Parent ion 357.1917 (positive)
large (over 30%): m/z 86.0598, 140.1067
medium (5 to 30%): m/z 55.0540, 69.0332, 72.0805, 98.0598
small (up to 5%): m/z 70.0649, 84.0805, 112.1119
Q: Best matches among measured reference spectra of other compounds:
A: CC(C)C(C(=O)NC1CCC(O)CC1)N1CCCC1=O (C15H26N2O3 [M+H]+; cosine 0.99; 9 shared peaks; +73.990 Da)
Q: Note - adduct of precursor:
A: [M+H]+
Q: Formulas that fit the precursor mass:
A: C15H29FO8 (-0.6 ppm), C19H24N4O3 (-1.2 ppm), C18H28O7 (+2.6 ppm), C16H33FO3S2 (-3.1 ppm); 26 CHNOPSFCl formulas within 5 ppm
Q: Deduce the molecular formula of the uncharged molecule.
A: C19H24N4O3
Q: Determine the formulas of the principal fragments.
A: 140.1067 C8H14NO+; 98.0598 C5H8NO+; 86.0598 C4H8NO+
Q: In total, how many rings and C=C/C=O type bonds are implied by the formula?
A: 10
Q: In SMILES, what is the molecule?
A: COc1ccccc1-c1cc(NC(=O)C(C(C)C)N2CCCC2=O)n[nH]1
Q: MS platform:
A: Orbitrap ID-X
Q: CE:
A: 60% (normalized)
